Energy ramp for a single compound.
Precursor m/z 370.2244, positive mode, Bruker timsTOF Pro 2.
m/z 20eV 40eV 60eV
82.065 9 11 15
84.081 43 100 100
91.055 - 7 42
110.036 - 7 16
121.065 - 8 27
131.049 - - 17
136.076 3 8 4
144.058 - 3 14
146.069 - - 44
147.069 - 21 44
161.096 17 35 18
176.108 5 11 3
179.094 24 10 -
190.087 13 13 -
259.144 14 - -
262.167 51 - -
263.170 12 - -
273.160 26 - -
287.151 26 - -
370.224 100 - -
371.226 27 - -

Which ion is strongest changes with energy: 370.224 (C20H28N5O2+) at the low end, 84.081 (C5H10N+) at the high end.
The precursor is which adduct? [M+H]+. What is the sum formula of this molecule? C20H27N5O2. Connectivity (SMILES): COc1ccccc1C1CCCN1C(=O)c1nnn(C2CCNCC2)c1C. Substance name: 4-{4-[2-(2-methoxyphenyl)pyrrolidine-1-carbonyl]-5-methyl-1H-1,2,3-triazol-1-yl}piperidine.
